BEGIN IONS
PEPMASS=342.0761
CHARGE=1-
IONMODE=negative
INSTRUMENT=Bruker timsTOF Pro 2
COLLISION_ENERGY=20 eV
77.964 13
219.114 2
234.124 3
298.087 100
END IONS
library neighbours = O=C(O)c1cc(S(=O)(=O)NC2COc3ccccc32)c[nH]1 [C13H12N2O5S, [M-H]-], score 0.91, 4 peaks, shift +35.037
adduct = [M-H]-
candidate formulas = C13H17N3O6S (-1.3 ppm), C13H14F5NO4 (-2.7 ppm), C11H22NO7PS (-6.1 ppm), C19H18FNS2 (-9.0 ppm); 86 CHNOPSFCl formulas within 10 ppm
formula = C13H17N3O6S
precursor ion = C13H16N3O6S-
fragments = 298.087 C12H16N3O4S-, 77.964 NO2S-
rdbe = 7
smiles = COC(C)(C(=O)O)C(=O)Nc1ccc2c(c1)N(S(N)(=O)=O)CC2
